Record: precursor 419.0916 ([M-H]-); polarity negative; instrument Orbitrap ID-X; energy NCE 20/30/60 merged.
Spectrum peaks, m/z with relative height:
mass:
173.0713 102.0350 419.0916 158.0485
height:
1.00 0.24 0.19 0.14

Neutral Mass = 420.0989
Precursor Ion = C22H16ClN4O3-
Fragments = 173.0713 C10H9N2O-
Formula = C22H17ClN4O3
Rdbe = 16
Groups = amide, benzene ring, pyridine, aryl chloride
Smiles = Cn1nc(CC(=O)Nc2ccc(Oc3ccncc3)c(Cl)c2)c2ccccc2c1=O
